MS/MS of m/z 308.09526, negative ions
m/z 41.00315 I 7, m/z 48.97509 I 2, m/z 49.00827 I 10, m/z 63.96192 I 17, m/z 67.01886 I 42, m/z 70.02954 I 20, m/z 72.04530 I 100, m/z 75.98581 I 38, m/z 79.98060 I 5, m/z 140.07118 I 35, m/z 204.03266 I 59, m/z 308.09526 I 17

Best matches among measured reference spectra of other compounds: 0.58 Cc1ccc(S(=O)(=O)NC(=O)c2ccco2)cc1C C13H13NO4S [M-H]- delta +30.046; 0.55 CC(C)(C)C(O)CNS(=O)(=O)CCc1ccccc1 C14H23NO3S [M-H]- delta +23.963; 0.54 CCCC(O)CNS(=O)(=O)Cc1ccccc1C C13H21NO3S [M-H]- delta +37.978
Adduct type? [M-H]-
Formulas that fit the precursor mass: C10H19F4NO3S (+1.2 ppm), C15H19NO4S (-3.0 ppm), C9H18F3NO7 (-3.2 ppm), C19H11N5 (+3.5 ppm), C13H18F3NO2S (+4.9 ppm); 21 CHNOPSFCl formulas within 5 ppm
Molecular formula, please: C15H19NO4S
Give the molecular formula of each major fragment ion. 204.03266 C7H10NO4S-, 140.07118 C7H10NO2-, 75.98581 CH2NOS-, 72.04530 C3H6NO-, 67.01886 C4H3O-
Can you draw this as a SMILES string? CC(O)(CNS(=O)(=O)CCc1ccccc1)c1ccco1
Instrument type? Orbitrap ID-X, MSn scans merged into one pseudo-MS2
Collision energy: NCE 15/20/40/60 merged
